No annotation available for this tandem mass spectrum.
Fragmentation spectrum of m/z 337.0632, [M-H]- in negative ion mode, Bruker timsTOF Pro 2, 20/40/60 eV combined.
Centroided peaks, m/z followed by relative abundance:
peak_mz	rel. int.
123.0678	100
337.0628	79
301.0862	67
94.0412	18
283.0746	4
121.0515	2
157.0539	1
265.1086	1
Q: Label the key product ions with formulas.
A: 301.0862 C15H14ClN4O-, 123.0678 C5H7N4-, 94.0412 C4H4N3-
Q: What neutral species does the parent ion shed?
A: ClH (hydrogen chloride) to 301.0862
Q: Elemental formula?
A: C15H16Cl2N4O
Q: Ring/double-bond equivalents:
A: 9
Q: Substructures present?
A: amide, aniline nitrogen, benzene ring, pyrimidine, aryl chloride
Q: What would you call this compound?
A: N-[(4-aminopyrimidin-2-yl)methyl]-3-(2,4-dichlorophenyl)-2-methylpropanamide
Q: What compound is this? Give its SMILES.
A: c1cnc(CNC(=O)C(C)Cc2ccc(Cl)cc2Cl)nc1N
